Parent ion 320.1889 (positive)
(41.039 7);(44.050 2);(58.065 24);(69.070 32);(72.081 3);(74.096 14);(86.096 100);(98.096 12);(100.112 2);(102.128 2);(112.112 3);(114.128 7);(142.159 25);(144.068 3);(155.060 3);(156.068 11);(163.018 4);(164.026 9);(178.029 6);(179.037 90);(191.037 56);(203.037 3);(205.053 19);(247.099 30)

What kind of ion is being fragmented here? [M+H]+. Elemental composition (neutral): C18H26ClN3. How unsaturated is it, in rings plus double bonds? 7. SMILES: CCN(CC)CCCC(C)Nc1ccnc2cc(Cl)ccc12. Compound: Chloroquine. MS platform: Orbitrap ID-X. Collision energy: NCE 60%.
